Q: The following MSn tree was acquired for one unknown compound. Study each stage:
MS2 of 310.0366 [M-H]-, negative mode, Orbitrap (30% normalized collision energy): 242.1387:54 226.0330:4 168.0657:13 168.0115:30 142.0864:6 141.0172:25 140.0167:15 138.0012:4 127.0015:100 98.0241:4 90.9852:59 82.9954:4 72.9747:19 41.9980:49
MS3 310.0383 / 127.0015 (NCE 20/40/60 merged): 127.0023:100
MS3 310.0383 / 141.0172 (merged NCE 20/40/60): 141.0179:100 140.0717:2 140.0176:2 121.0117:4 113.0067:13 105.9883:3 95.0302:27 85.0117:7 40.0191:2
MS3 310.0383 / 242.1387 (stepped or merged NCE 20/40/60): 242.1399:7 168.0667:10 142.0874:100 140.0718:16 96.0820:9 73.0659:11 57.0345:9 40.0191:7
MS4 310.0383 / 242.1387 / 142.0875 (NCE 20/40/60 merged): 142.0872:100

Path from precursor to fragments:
C14H13FNO2S2-, minus C8H9NO2S gives C6H4FS-
C14H13FNO2S2-, minus C7H7NO2S gives C7H6FS-
MolecularFormula:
C14H14FNO2S2
Suggested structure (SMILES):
O=C(CSc1ccc(F)cc1)NCC(O)c1ccsc1
